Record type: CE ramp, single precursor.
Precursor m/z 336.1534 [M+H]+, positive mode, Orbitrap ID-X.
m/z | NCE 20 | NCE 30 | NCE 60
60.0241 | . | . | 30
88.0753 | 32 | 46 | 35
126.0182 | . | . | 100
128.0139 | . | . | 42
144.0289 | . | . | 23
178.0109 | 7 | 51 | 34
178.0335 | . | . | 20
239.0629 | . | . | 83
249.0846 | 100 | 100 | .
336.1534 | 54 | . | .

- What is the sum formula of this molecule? C14H20F3N3O3
- Translate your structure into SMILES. C(=O)(NCC(C)(C)N1CCOCC1)c1c(C)noc1C(F)(F)F
